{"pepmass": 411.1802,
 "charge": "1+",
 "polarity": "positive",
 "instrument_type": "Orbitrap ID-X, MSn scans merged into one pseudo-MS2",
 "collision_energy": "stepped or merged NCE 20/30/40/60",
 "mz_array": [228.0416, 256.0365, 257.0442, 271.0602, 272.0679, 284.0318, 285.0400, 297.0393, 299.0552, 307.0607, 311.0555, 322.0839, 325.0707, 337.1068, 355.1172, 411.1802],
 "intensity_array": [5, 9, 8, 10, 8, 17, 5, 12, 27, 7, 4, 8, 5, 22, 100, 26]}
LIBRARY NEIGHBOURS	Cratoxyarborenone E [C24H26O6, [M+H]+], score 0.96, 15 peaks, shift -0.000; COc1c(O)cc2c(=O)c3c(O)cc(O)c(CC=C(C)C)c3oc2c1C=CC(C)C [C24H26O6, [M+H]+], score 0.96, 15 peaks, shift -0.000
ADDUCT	[M+H-H2O]+
CANDIDATE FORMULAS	C24H28O7 (0.0 ppm), C22H30F2O4S (+0.5 ppm), C22H28ClF3N2O (-1.7 ppm); 74 CHNOPSFCl formulas within 5 ppm
FORMULA	C24H28O7
PRECURSOR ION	C24H27O6+
FRAGMENTS	355.1172 C20H19O6+, 337.1068 C20H17O5+, 299.0552 C16H11O6+
CLASS	Benzopyrans
NP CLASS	Shikimates and Phenylpropanoids / Xanthones
GROUPS	phenol, alcohol, methoxy, benzene ring, prenyl
SMILES	COc1c(O)cc2oc3cc(O)c(CCC(C)(C)O)c(O)c3c(=O)c2c1CC=C(C)C
NAME	Cratoxylone
MAIN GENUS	Garcinia
